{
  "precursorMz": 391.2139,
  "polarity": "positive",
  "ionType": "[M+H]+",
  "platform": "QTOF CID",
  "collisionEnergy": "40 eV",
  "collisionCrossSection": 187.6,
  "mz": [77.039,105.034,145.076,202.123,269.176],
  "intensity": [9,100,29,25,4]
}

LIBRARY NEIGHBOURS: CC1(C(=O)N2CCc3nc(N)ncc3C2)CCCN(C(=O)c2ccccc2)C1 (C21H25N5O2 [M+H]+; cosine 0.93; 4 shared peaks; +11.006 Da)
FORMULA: C23H26N4O2
GROUPS: amide; benzene ring; piperidine; pyrazole
SMILES: CC1(C(=O)NCCc2ccc3cn[nH]c3c2)CCCN(C(=O)c2ccccc2)C1
NAME: 1-benzoyl-N-[2-(1H-indazol-6-yl)ethyl]-3-methylpiperidine-3-carboxamide
